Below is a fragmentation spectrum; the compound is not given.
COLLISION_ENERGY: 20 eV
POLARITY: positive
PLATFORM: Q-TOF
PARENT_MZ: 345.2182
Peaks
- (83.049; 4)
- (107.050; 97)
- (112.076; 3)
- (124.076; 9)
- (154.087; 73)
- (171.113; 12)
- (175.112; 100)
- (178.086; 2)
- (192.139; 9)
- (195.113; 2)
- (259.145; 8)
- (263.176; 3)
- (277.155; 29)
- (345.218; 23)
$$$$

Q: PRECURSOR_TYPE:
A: [M+H]+
Q: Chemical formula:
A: C20H28N2O3
Q: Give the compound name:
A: N-{[2-(cyclopentyloxy)phenyl]methyl}-3-[(2-methylcyclopropyl)formamido]propanamide
Q: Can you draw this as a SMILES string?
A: O=C(NCCC(=O)NCc1ccccc1OC1CCCC1)C1CC1C
